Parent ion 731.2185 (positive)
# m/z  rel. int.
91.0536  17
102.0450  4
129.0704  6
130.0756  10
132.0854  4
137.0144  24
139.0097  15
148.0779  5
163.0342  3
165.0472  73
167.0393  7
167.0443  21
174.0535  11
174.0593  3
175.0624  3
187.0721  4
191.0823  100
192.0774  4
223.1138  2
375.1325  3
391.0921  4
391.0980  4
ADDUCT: [2M+Na]+
FORMULA: C20H19ClN2O2
FRAGMENTS: 191.0823 C10H11N2O2+; 165.0472 C10H10Cl+; 137.0144 C8H6Cl+
DIAGNOSTIC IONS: 91.0536 = benzyl/tropylium
NAME: N-[1-(4-chlorophenyl)cyclobutyl]-2-oxo-1,2,3,4-tetrahydroquinoline-6-carboxamide
SMILES: c1(Cl)ccc(C2(NC(=O)c3ccc4c(c3)CCC(=O)N4)CCC2)cc1
INSTRUMENT: Bruker timsTOF Pro 2
COLLISION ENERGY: 60 eV
